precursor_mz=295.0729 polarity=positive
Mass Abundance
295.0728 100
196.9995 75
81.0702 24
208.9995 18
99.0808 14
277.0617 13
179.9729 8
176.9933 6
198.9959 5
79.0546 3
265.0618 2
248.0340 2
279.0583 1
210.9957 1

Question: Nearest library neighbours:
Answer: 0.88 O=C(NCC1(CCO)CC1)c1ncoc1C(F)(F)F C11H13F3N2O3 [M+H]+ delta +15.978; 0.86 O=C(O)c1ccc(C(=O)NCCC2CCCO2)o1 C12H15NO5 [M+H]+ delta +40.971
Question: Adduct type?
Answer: [M+H]+
Question: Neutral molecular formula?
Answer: C11H13F3N2O2S
Question: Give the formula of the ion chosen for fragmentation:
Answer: C11H14F3N2O2S+
Question: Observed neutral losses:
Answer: H2O (water) to 277.0617
Question: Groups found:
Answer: amide; thiazole; trifluoromethyl
Question: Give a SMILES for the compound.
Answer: O=C(NCC1CCCCO1)c1ncsc1C(F)(F)F
Question: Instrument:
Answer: Bruker timsTOF Pro 2
Question: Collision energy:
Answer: 20 eV
Question: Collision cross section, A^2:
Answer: 155.8
